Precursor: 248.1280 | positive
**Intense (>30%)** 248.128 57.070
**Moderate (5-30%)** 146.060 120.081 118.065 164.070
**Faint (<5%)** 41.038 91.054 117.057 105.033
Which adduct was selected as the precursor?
[M+H]+
Neutral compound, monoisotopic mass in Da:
247.1208
Which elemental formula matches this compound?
C14H17NO3
Diagnostic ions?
105.033 = benzoyl; 91.054 = benzyl/tropylium; 57.070 = butyl cation
Substructures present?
carboxylic acid, amide, benzene ring
In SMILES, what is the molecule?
CC(C)(C)C(=O)N1CCc2cc(C(=O)O)ccc21
Instrument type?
Orbitrap ID-X, MSn scans merged into one pseudo-MS2
Collision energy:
merged NCE 20/30/40/60
